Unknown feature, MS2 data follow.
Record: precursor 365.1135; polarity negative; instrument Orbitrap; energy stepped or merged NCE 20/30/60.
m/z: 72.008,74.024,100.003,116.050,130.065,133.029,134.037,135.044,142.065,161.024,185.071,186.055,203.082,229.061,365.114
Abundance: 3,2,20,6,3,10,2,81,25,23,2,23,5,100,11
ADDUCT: [M-H]-
FORMULA: C20H18N2O5
CLASS: Organic acids and derivatives / Carboxylic acids and derivatives
SMILES: O=C(C=Cc1ccc(O)c(O)c1)NC(Cc1c[nH]c2ccccc12)C(=O)O
NAME: N-Caffeoyltryptophan
REPORTED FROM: Coffea canephora
